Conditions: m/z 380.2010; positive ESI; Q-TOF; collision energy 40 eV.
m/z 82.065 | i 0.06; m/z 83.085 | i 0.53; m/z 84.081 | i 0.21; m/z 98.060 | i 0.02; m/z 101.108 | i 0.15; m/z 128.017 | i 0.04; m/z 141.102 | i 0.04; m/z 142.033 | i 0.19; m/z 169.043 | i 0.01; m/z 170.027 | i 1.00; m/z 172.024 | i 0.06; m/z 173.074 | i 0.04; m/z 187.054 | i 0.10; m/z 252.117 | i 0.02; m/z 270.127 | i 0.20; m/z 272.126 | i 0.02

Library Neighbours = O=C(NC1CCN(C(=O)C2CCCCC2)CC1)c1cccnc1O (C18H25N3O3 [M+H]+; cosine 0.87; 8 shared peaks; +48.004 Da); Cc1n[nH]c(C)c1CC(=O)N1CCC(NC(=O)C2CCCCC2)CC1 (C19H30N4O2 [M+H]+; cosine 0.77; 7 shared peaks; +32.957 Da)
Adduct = [M+H]+
Neutral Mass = 379.1930
Candidate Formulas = C19H29N3O3S (+2.0 ppm), C12H29F3N5O3P (-6.0 ppm), C11H28ClF2N7O3 (+7.1 ppm); 54 CHNOPSFCl formulas within 10 ppm
Formula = C19H29N3O3S
Smiles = Cc1nc(SCC(=O)NC2CCN(C(=O)C3CCCCC3)CC2)oc1C
